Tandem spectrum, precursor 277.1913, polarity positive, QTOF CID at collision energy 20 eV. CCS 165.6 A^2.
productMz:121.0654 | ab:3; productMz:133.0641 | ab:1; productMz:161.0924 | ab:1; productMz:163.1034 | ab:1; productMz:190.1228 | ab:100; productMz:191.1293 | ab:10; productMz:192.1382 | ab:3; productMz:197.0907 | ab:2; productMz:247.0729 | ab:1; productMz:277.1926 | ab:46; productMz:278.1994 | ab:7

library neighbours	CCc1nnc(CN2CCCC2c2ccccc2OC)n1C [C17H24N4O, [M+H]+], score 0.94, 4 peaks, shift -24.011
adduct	[M+H]+
candidate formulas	C16H24N2O2 (+0.9 ppm), C9H24N8S (-1.6 ppm), C14H29O3P (-5.1 ppm), C9H21FN8O (+6.5 ppm); 8 CHNOPSFCl formulas within 10 ppm
formula	C16H24N2O2
smiles	CCNC(=O)CCN1CCC(c2ccccc2OC)C1
